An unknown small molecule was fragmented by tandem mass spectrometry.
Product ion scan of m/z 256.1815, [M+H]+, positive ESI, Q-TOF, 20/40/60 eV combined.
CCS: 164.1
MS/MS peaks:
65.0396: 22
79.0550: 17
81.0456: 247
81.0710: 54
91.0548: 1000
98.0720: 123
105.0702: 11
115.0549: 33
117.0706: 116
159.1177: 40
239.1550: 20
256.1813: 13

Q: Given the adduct [M+H]+, what is the neutral mass? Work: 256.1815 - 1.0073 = 255.1742 Da.
Within 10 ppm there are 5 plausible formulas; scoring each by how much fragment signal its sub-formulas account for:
C13H22FN3O -1.8 ppm, 89%
C16H21N3 +2.6 ppm, 100%
C6H19F2N9 +4.2 ppm, 68%
C16H21N3 explains the most fragment signal, so it is taken as the formula (+2.6 ppm, 8 rings plus double bonds).
Explained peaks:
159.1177 C12H15+, loss of C4H7N3
117.0706 C9H9+, loss of C7H13N3
115.0549 C9H7+, loss of C7H15N3
98.0720 C4H8N3+, loss of C12H14
91.0548 C7H7+, loss of C9H15N3; benzyl/tropylium
81.0710 C6H9+, loss of C10H13N3
81.0456 C4H5N2+, loss of C12H17N
Spectrum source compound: c1ccc(C(CC2CCC2)NCc2ncc[nH]2)cc1, C16H21N3.
